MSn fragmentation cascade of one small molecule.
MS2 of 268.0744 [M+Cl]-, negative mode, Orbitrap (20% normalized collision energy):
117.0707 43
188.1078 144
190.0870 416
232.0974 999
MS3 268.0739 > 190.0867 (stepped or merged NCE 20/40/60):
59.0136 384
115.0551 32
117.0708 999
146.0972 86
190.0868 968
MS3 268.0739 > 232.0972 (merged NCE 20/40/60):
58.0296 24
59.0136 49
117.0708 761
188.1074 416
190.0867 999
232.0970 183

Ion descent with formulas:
C13H15ClNO3- -(C2H3ClO)-> C11H12NO2-
C13H15ClNO3- -(ClH)-> C13H14NO3-
{"formula": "C13H15NO3", "class": "Tetrahydroisoquinolines", "smiles": "CC(=O)N1CCc2ccccc2C1CC(=O)O"}
